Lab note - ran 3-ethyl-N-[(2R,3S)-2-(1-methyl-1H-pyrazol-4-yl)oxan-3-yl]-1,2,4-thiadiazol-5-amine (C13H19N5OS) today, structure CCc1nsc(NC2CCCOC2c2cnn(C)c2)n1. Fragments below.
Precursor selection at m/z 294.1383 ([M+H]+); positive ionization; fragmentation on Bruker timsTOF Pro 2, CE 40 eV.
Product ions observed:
intense, 30-100% at m/z 95.0606 [C5H7N2+] 165.1029 [C9H13N2O+] 137.0715 [C7H9N2O+].
moderate, 5-30% at m/z 109.0763 [C6H9N2+] 130.0436 [C4H8N3S+] 83.0605 [C4H7N2+] 123.0557 [C6H7N2O+] 121.0767 [C7H9N2+].
faint, 0-5% at m/z 135.0920 [C8H11N2+] 82.0652 [C5H8N+] 109.0398 [C5H5N2O+] 83.0495 [C5H7O+] 96.0443 [C5H6NO+].
CCS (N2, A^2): 166.4
